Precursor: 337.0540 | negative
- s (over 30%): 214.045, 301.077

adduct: [M+Cl]-
candidate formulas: C22H10N2 (+0.7 ppm), C12H21Cl2FO3 (-1.9 ppm), C14H14N4O2S (+2.8 ppm); 53 CHNOPSFCl formulas within 10 ppm
formula: C14H14N4O2S
fragments: 301.077 C14H13N4O2S-; 214.045 C11H8N3S-
groups: alcohol; urea; pyridine; thiophene; imidazole
smiles: O=C(NCCO)Nc1c(-c2cccs2)nc2ccccn12
instrument: Bruker timsTOF Pro 2
collision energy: 20 eV
ccs: 178.3
